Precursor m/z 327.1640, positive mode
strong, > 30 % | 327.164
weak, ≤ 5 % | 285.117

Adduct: [M+H]+
Candidate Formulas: C18H22N4S (+0.6 ppm), C13H25F2N2O3P (-1.1 ppm), C9H23ClN8O3 (-4.4 ppm); 19 CHNOPSFCl formulas within 5 ppm
Formula: C18H22N4S
Fragments: 285.117 C15H17N4S+
Neutral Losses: C3H6 (propene) to 285.117
Smiles: CCCN(CCC)c1nc(SC)nc(-c2ccccc2)c1C#N
Instrument: Orbitrap ID-X
Collision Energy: 20% (normalized)
